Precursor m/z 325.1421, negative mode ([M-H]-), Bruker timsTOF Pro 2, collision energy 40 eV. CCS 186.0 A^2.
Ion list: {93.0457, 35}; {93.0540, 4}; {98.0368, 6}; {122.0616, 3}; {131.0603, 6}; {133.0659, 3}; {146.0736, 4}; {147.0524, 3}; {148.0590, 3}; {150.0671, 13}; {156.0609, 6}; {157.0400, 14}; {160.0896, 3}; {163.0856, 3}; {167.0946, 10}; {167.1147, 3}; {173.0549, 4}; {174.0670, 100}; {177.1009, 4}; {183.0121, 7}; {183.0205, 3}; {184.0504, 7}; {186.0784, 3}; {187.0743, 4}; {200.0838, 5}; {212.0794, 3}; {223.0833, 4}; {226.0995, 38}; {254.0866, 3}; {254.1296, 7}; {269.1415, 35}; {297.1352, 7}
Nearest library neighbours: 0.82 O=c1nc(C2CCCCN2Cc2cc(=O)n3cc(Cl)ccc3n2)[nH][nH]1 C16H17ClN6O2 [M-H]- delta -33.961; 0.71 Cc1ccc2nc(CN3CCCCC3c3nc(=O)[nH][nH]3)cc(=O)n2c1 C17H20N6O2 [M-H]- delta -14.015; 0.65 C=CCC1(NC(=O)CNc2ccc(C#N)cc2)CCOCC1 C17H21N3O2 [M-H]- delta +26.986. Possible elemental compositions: C16H18N6O2 (+0.8 ppm), C13H22ClF3N4 (+2.7 ppm), C18H24F2OS (-6.8 ppm), C17H27O2PS (+7.5 ppm); 44 CHNOPSFCl formulas within 10 ppm. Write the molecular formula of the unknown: C16H18N6O2. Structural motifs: tertiary amine; pyridine; piperidine; pyrimidine. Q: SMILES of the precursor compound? O=c1nc(C2CCCCN2Cc2cc(=O)n3ccccc3n2)[nH][nH]1.
